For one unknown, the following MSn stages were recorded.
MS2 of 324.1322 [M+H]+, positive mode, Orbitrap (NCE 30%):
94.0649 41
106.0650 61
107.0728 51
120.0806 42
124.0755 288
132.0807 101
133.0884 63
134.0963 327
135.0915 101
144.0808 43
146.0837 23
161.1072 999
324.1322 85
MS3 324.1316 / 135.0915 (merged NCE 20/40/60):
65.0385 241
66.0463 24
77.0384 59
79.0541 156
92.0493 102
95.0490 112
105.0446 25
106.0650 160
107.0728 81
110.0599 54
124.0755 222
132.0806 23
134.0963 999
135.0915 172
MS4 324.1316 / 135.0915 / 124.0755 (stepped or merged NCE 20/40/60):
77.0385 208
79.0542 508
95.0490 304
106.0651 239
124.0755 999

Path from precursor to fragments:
C16H17F3N3O+, minus C8H6F3NO gives C8H11N2+
{"formula": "C16H16F3N3O", "name": "4-({1-[(6-methylpyridin-2-yl)methyl]azetidin-3-yl}oxy)-2-(trifluoromethyl)pyridine", "smiles": "Cc1cccc(CN2CC(Oc3ccnc(C(F)(F)F)c3)C2)n1"}
